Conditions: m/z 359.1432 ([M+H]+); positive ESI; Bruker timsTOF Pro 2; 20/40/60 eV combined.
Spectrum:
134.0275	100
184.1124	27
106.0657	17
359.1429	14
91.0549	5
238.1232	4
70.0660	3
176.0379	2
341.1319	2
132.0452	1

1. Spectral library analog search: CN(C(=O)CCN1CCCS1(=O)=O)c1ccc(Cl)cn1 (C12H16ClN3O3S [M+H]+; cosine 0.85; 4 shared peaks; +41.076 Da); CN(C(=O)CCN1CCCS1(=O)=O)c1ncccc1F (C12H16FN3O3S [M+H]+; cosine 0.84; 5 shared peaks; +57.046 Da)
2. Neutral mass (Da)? 358.1351
3. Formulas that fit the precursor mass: C15H25ClF2O5 (+0.2 ppm), C11H24ClFN6O2S (+1.5 ppm), C19H22N2O3S (+2.3 ppm), C16H26ClF3OS (+4.0 ppm), C11H18F4N6O3 (-4.8 ppm); 90 CHNOPSFCl formulas within 10 ppm
4. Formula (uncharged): C19H22N2O3S
5. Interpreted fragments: 184.1124 C13H14N+; 134.0275 C4H8NO2S+; 106.0657 C7H8N+
6. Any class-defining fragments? 91.0549 = benzyl/tropylium
7. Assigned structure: O=S1(=O)CCCN1CCC(=O)Nc1ccccc1Cc1ccccc1
